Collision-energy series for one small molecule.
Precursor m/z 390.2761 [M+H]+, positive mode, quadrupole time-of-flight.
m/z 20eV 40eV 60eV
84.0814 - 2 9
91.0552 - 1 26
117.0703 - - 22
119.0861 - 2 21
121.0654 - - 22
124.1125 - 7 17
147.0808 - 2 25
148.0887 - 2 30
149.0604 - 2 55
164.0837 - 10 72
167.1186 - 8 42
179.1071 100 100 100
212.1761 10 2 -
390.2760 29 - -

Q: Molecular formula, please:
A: C22H35N3O3
Q: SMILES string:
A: COc1ccc(C(C)NC(=O)N2CCC(N3CCCCC3)CC2)c(C)c1OC
